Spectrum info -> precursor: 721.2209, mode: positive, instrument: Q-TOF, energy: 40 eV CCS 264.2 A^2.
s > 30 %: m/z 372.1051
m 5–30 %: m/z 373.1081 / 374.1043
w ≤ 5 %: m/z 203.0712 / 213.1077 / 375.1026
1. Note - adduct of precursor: [2M+Na]+
2. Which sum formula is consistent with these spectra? C18H20FNO3S
3. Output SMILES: Cc1cccc(CS(=O)(=O)CC(=O)N(C)Cc2ccccc2F)c1
